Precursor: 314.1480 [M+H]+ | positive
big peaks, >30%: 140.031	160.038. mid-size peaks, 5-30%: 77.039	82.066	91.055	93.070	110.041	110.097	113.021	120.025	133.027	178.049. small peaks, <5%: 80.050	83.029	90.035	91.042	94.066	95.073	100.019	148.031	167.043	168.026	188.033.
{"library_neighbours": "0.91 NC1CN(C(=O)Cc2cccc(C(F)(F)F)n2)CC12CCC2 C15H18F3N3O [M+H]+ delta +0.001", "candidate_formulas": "C15H18F3N3O (+1.7 ppm), C8H21FN7O3P (-6.5 ppm), C10H25ClN5O2P (-8.7 ppm), C15H24ClN3S (+8.9 ppm); 34 CHNOPSFCl formulas within 10 ppm", "formula": "C15H18F3N3O", "fragments": "168.026 C8H4F2NO+, 160.038 C7H5F3N+, 110.097 C7H12N+, 91.042 C6H5N+, 82.066 C5H8N+", "groups": "amide, primary amine, pyridine, trifluoromethyl", "smiles": "NC1CC(NC(=O)Cc2cccc(C(F)(F)F)n2)C12CCC2", "name": "N-{3-aminospiro[3.3]heptan-1-yl}-2-[6-(trifluoromethyl)pyridin-2-yl]acetamide", "instrument": "Bruker timsTOF Pro 2", "collision_energy": "60 eV", "ccs": "170.2"}
